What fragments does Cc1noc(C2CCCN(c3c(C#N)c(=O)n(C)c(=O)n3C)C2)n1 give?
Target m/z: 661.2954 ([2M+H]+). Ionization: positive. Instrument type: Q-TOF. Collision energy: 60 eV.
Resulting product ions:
strong	111.055 [C5H7N2O+]; 168.079; 190.100; 194.093 [C9H12N3O2+]; 218.092 [C11H12N3O2+]; 274.130 [C13H16N5O2+]; 331.152 [C15H19N6O3+]
medium	109.038 [C5H5N2O+]; 131.060 [C8H7N2+]; 194.098; 200.082 [C11H10N3O+]; 205.110 [C10H13N4O+]; 206.095; 247.120 [C12H15N4O2+]; 290.125 [C13H16N5O3+]
CCS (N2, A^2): 236.4
